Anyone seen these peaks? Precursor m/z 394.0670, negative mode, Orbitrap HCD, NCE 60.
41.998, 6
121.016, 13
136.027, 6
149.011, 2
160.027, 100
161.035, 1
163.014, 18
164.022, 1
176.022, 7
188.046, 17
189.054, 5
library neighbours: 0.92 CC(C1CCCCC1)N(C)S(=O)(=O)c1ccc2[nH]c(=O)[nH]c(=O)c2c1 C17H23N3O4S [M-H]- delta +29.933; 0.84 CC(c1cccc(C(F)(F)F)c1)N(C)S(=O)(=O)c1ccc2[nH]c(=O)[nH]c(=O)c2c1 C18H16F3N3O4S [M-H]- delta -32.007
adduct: [M-H]-
neutral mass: 395.0751
candidate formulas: C14H22ClN3O4S2 (+0.6 ppm), C11H17N5O9S (-1.1 ppm), C17H19Cl2N5S (+1.2 ppm), C17H15F2N3O4S (-2.2 ppm), C15H15ClFN7OS (+2.9 ppm); 91 CHNOPSFCl formulas within 5 ppm
formula: C17H15F2N3O4S
precursor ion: C17H14F2N3O4S-
fragments: 160.027 C8H4N2O2-; 41.998 CNO-
diagnostic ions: 41.998 = cyanate
smiles: CC(c1cc(F)ccc1F)N(C)S(=O)(=O)c1ccc2[nH]c(=O)[nH]c(=O)c2c1
